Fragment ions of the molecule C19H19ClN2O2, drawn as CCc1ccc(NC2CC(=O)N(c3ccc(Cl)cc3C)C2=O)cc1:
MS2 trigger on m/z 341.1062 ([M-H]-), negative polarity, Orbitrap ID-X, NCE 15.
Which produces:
strong (>30%): 140.0262 [C7H7ClN-] 146.0965 [C10H12N-] 299.0945 [C17H16ClN2O-]
medium (5-30%): 120.0811 [C8H10N-] 220.0156 [C11H7ClNO2-] 341.1040 [C19H18ClN2O2-]
